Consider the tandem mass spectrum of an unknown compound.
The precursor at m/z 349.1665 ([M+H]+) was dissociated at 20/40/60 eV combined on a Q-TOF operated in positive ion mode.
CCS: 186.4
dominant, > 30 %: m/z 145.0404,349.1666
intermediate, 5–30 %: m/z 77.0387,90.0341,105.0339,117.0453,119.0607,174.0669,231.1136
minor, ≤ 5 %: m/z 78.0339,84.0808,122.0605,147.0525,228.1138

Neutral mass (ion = [M+H]+): 349.1665 - 1.0073 = 348.1592 Da.
Of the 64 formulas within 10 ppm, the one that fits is C20H20N4O2 (+1.7 ppm, RDBE 13).
MS2 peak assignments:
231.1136 C13H15N2O2+, loss of C7H6N2
174.0669 C9H8N3O+, loss of C11H13NO
145.0404 C8H5N2O+, loss of C12H16N2O
119.0607 C7H7N2+, loss of C13H14N2O2
117.0453 C7H5N2+, loss of C13H16N2O2
105.0339 C7H5O+, loss of C13H16N4O; benzoyl
90.0341 C6H4N+, loss of C14H17N3O2
78.0339 C5H4N+, loss of C15H17N3O2
77.0387 C6H5+, loss of C14H16N4O2; phenyl
Which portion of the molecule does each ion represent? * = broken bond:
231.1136 *C(=O)N1CCC(NC(=O)c2ccccc2)CC1
145.0404 *C(=O)c1cnc2ccccn12
119.0607 *c1cnc2ccccn12
117.0453 *c1cnc2ccccn12
Answer: N-(1-{imidazo[1,2-a]pyridine-3-carbonyl}piperidin-4-yl)benzamide; C20H20N4O2; O=C(NC1CCN(C(=O)c2cnc3ccccn23)CC1)c1ccccc1
